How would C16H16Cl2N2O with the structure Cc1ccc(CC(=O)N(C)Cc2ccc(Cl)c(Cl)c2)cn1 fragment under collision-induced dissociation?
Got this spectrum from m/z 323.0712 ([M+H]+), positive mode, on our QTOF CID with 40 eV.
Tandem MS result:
peaks:
  77.039: 3  # C6H5+
  79.055: 3
  106.066: 15  # C7H8N+
  107.073: 73  # C7H9N+
  134.060: 100  # C8H8NO+
  158.977: 6  # C7H5Cl2+
  163.087: 4  # C9H11N2O+
  323.072: 12  # C16H17Cl2N2O+
Collision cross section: 171.8
